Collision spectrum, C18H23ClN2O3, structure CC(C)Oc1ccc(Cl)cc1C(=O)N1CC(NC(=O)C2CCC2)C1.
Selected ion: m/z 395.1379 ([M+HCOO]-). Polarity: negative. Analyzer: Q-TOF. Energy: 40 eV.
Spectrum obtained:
tall:
98.061, 126.996, 196.016, 208.017, 307.084
medium:
111.001, 170.002
short:
169.998, 183.010
Ion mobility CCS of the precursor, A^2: 197.2
